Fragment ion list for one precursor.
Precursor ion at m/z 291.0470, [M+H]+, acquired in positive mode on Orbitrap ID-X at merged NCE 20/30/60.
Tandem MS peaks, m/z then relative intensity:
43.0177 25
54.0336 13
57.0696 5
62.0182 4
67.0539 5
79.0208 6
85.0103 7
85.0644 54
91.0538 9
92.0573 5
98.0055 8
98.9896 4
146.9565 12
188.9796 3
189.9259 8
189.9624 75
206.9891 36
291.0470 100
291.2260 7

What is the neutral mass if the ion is [M+H]+? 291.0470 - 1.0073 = 290.0397 Da.
Filtering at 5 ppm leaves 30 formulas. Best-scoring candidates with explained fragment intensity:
C10H14N2O4S2 +0.8 ppm, 97%
C6H10F3N4O4P +1.9 ppm, 81%
C11H13ClFN2O2P +3.5 ppm, 84%
Evidence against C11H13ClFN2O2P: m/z 85.0103 is matched only by C4H5S+ from C10H14N2O4S2.
Chosen: C10H14N2O4S2. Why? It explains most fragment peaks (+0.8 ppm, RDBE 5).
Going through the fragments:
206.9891 C5H7N2O3S2+, loss of C5H8O
189.9624 C5H4NO3S2+, loss of C5H11NO
146.9565 C4H3O2S2+, loss of C6H12N2O2
98.0055 C4H4NS+, loss of C6H11NO4S
85.0644 C5H9O+, loss of C5H6N2O3S2
85.0103 C4H5S+, loss of C6H10N2O4S
57.0696 C4H9+, loss of C6H6N2O4S2; butyl cation
54.0336 C3H4N+, loss of C7H11NO4S2
43.0177 C2H3O+, loss of C8H12N2O3S2
Annotation: CC1(NC(=O)c2csc(S(N)(=O)=O)c2)CCOC1, C10H14N2O4S2
